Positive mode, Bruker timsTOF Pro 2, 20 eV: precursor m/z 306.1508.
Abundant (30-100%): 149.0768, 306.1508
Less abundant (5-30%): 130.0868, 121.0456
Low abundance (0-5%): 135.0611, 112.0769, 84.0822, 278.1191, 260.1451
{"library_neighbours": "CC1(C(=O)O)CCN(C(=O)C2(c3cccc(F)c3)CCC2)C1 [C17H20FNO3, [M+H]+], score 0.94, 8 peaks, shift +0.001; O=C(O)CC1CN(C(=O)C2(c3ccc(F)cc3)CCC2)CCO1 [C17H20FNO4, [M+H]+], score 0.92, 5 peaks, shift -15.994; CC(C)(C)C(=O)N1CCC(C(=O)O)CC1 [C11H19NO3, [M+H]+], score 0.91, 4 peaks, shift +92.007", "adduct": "[M+H]+", "neutral_mass": "305.1427", "formula": "C17H20FNO3", "smiles": "c1cc(C2(C(=O)N3CCC(C)(C(=O)O)C3)CCC2)ccc1F"}
